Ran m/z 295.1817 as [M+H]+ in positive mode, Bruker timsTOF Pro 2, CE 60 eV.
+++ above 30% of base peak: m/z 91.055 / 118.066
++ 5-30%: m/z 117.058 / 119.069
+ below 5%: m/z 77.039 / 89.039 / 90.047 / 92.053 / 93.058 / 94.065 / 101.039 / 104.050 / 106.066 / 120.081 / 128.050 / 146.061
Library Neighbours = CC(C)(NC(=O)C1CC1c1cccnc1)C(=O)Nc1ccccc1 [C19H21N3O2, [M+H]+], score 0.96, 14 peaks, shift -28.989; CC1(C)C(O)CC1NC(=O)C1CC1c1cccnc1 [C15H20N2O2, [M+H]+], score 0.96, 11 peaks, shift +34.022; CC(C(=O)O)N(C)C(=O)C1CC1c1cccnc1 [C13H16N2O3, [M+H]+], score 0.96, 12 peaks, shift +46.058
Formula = C19H22N2O
Name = N-(4-butylphenyl)-2-(pyridin-3-yl)cyclopropane-1-carboxamide
Smiles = CCCCc1ccc(NC(=O)C2CC2c2cccnc2)cc1
